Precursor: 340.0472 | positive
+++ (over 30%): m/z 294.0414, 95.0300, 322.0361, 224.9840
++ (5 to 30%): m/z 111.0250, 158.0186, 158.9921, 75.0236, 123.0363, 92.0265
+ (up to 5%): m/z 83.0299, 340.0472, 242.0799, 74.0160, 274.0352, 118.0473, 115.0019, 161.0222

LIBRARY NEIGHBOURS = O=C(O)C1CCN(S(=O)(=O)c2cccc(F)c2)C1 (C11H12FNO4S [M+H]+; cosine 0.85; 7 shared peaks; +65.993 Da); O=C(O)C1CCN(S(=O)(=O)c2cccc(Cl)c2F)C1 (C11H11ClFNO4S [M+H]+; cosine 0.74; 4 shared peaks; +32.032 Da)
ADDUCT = [M+H]+
FORMULA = C12H12F3NO5S
PRECURSOR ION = C12H13F3NO5S+
FRAGMENTS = 322.0361 C12H11F3NO4S+; 294.0414 C11H11F3NO3S+; 224.9840 C7H4F3O3S+; 123.0363 C3H9NO2S+
SMILES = O=C(O)C1CCN(S(=O)(=O)c2ccccc2OC(F)(F)F)C1
INSTRUMENT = Bruker timsTOF Pro 2
COLLISION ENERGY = 20/40/60 eV combined
